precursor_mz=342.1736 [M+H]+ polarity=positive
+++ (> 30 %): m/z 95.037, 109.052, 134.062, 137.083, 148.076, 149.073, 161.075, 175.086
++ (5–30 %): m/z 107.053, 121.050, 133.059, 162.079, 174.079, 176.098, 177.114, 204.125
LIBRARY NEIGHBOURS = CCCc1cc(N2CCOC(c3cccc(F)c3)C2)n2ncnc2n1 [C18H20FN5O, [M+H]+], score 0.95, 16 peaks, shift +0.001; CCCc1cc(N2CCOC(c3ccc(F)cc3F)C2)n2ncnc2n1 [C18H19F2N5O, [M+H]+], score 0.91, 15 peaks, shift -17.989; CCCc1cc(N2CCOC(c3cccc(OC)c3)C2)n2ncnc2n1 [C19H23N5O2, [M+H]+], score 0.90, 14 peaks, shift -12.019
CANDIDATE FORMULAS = C15H29F2NOS2 (+1.3 ppm), C18H20FN5O (+3.3 ppm), C18H28FNS2 (+4.7 ppm), C13H20F5N5 (+7.1 ppm), C12H25F2N5O2S (-9.9 ppm); 37 CHNOPSFCl formulas within 10 ppm
FORMULA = C18H20FN5O
FRAGMENTS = 148.076 C9H10NO+; 121.050 C5H5N4+
SMILES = CCCc1cc(N2CCOC(c3ccc(F)cc3)C2)n2ncnc2n1
INSTRUMENT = Bruker timsTOF Pro 2
COLLISION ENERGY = 60 eV
CCS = 185.0
